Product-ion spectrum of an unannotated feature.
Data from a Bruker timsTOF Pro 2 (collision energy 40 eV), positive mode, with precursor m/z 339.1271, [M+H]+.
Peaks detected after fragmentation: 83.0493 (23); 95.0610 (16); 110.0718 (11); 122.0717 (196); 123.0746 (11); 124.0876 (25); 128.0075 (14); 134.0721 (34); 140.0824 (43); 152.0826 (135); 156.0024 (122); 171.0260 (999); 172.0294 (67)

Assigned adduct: [M+H]+. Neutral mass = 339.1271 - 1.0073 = 338.1198 Da.
Of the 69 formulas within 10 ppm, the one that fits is C15H16F2N4O3 (+2.3 ppm, RDBE 9).
Going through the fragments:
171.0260 C8H5F2O2+, loss of C7H12N4O
122.0717 C6H8N3+, loss of C9H9F2NO3
Product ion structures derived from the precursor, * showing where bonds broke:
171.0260 *C(=O)c1c(F)ccc(F)c1OC
Structure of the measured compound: 3,6-difluoro-2-methoxy-N-{[(2S,3S)-2-(1H-1,2,4-triazol-5-yl)oxolan-3-yl]methyl}benzamide, C15H16F2N4O3, C1COC(c2ncn[nH]2)C1CNC(=O)c1c(F)ccc(F)c1OC.
Stereochemistry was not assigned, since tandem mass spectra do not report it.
